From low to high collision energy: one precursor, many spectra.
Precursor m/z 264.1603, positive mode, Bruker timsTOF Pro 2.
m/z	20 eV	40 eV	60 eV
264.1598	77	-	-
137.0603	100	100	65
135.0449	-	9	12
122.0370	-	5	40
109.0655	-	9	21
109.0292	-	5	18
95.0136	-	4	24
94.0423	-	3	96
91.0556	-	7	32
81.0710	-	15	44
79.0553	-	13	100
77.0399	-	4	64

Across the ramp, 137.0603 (C8H9O2+) is the base peak at the low end and 79.0553 (C6H7+) at the high end.
{"adduct": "[M+H]+", "fragments": "137.0603 C8H9O2+, 135.0449 C8H7O2+, 122.0370 C7H6O2+, 109.0655 C7H9O+, 109.0292 C6H5O2+, 95.0136 C5H3O2+, 94.0423 C6H6O+, 91.0556 C7H7+", "formula": "C15H21NO3", "name": "3-(oxolan-3-yl)-1-[2-(propan-2-yl)furan-3-carbonyl]azetidine", "smiles": "CC(C)c1occc1C(=O)N1CC(C2CCOC2)C1"}
